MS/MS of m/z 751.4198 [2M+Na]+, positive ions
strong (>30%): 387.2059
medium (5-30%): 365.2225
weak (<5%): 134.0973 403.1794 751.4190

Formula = C23H28N2O2
Groups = amide; lactam; benzene ring
Name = 1-(2,3-dimethylphenyl)-N-[2-methyl-6-(propan-2-yl)phenyl]-5-oxopyrrolidine-3-carboxamide
Smiles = C(C)(C)c1cccc(C)c1NC(=O)C1CC(=O)N(c2cccc(C)c2C)C1
Instrument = Bruker timsTOF Pro 2
Collision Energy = 20/40/60 eV combined
Ccs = 269.6
